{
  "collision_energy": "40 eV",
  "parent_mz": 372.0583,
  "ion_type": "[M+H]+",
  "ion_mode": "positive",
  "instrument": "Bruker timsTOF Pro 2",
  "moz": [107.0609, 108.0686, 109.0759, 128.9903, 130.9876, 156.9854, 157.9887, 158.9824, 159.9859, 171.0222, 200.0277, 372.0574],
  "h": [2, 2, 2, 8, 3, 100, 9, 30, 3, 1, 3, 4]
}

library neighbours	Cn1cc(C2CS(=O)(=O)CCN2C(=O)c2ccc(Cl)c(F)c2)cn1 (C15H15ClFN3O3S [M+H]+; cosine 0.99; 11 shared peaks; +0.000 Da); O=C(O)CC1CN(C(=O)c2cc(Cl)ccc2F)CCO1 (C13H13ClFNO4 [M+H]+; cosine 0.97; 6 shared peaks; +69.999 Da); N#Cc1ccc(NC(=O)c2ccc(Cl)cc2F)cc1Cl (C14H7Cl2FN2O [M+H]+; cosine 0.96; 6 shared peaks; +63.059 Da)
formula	C15H15ClFN3O3S
smiles	Cn1cc(C2CS(=O)(=O)CCN2C(=O)c2ccc(F)c(Cl)c2)cn1
